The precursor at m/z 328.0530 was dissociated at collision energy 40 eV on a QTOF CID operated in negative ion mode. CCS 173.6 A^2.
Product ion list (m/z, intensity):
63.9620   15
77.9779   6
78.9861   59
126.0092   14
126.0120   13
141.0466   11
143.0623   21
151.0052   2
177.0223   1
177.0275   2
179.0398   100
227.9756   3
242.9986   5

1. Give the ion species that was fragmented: [M-H]-
2. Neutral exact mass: 329.0601
3. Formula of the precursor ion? C13H15ClN3O3S-
4. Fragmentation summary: 242.9986 C9H8ClN2O2S-; 78.9861 CH3O2S-; 77.9779 CH2O2S-; 63.9620 O2S-
5. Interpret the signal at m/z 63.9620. O2S-
6. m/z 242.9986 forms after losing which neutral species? C4H7NO
7. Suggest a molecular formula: C13H16ClN3O3S
8. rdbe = 7
9. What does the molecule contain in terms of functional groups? amide, sulfone, pyridine, imidazole, aryl chloride
10. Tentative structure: CC(C)NC(=O)CS(=O)(=O)Cc1cn2cc(Cl)ccc2n1
11. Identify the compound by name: 2-({6-chloroimidazo[1,2-a]pyridin-2-yl}methanesulfonyl)-N-(propan-2-yl)acetamide
